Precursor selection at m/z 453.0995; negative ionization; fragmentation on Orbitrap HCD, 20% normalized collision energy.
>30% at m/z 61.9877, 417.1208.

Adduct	[M+Cl]-
Neutral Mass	418.1295
Candidate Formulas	C21H23ClN2O5 (+1.3 ppm), C22H19ClN6O (-1.9 ppm), C19H19FN4O6 (+3.0 ppm), C15H23F5N4S2 (+4.0 ppm); 101 CHNOPSFCl formulas within 5 ppm
Formula	C21H23ClN2O5
Groups	ester; amide; methoxy; benzene ring; pyridine; aryl chloride
Smiles	COC(=O)C(Cc1ccccc1)NC(=O)c1cnc(OC2CCOCC2)c(Cl)c1
